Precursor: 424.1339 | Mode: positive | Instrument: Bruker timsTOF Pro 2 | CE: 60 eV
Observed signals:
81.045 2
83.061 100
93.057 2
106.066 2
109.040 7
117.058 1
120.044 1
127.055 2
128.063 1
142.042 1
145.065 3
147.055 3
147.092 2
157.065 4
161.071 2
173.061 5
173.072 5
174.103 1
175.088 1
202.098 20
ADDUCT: [M+H]+
FORMULA: C22H21N3O4S
SMILES: COc1ccc(S(=O)(=O)Nc2c(C)n(C)n(-c3ccccc3)c2=O)c2ccccc12
